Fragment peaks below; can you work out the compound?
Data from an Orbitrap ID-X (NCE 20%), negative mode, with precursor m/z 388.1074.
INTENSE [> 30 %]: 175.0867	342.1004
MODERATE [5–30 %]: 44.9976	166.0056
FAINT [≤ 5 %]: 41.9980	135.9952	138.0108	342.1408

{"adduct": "[M+HCOO]-", "neutral_mass": "343.1088", "precursor_ion": "C19H19ClN3O4-", "fragments": "342.1004 C18H17ClN3O2-", "formula": "C18H18ClN3O2", "groups": "lactam, urea, benzene ring, aryl chloride", "smiles": "CN1C(=O)CCc2cc(NC(=O)NCc3ccc(Cl)cc3)ccc21"}
